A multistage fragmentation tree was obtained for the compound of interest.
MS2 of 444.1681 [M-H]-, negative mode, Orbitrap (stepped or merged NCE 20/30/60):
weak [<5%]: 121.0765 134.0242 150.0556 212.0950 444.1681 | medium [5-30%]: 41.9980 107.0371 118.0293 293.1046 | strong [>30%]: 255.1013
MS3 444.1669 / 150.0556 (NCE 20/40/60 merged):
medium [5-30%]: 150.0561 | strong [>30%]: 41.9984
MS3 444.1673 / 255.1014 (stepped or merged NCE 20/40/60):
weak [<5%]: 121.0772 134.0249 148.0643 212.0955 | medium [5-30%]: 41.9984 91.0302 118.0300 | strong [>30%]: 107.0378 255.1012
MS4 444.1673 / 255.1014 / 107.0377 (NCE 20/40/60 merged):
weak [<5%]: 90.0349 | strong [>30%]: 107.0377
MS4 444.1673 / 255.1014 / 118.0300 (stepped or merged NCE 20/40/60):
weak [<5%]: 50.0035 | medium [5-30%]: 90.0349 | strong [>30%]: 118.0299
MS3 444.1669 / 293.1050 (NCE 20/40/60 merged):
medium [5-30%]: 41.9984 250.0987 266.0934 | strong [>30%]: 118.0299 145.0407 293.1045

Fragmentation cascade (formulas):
C24H22N5O4-, minus C16H14N4O2 gives C8H8NO2-
C24H22N5O4-, minus C10H9N2O2 gives C14H13N3O2-, minus C8H8N2O gives C6H5NO-
C24H22N5O4-, minus C10H9N2O2 gives C14H13N3O2-, minus C7H9N2O gives C7H4NO-
{"formula": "C24H23N5O4", "smiles": "COc1ccc(-c2nnc(COc3ccc(NC(=O)c4n[nH]c5c4CCCC5)cc3)o2)cc1"}
